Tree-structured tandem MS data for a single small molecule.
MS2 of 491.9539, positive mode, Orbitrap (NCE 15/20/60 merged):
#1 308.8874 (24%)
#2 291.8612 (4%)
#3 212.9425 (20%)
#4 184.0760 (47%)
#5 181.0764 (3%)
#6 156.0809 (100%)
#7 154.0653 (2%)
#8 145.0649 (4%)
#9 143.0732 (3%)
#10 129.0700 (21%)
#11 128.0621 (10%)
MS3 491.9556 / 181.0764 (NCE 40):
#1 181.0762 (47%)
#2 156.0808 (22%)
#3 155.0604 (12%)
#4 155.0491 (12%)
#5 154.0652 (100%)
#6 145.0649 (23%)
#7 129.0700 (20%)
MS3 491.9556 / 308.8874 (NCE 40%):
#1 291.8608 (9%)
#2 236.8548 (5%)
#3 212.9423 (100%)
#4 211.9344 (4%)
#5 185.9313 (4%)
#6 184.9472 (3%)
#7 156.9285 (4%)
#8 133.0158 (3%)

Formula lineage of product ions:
C19H16Br2N3O3+, minus C7H7Br2NO3 gives C12H9N2+
C19H16Br2N3O3+, minus C12H9NO gives C7H7Br2N2O2+
Q: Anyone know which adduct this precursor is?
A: [M+H]+
Q: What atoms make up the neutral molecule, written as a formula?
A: C19H15Br2N3O3
Q: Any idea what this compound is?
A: Glycine, N-2-naphthalenyl-, 2-[(3,5-dibromo-2,4-dihydroxyphenyl)methylene]hydrazide
Q: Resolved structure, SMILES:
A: O=C(CNc1ccc2ccccc2c1)NN=Cc1cc(Br)c(O)c(Br)c1O
